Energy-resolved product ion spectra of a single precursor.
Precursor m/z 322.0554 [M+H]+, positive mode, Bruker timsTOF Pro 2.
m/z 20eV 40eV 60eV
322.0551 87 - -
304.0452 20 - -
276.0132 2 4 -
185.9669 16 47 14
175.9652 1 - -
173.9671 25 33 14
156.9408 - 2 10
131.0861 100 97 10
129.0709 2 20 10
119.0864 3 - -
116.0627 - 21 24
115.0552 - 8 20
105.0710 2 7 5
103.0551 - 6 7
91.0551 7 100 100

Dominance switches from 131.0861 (C10H11+) to 91.0551 (C7H7+) across the collision energy range.
1. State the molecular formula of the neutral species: C14H16BrN3O
2. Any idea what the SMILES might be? OCCC(CNc1ncc(Br)cn1)c1ccccc1
